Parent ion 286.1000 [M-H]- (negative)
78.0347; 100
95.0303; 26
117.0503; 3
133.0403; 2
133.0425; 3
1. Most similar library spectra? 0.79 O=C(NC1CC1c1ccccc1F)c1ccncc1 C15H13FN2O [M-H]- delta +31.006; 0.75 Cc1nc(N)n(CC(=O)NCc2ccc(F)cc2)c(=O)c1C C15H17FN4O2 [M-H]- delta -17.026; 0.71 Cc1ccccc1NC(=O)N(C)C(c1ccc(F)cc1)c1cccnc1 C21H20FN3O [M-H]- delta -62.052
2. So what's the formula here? C15H14FN3O2
3. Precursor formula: C15H13FN3O2-
4. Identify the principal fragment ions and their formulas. 95.0303 C6H4F-; 78.0347 C5H4N-
5. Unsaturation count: 10
6. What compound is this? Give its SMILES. O=C(CNC(=O)c1ccncc1)NCc1cccc(F)c1
7. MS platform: Bruker timsTOF Pro 2
8. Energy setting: 60 eV
9. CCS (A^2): 167.1
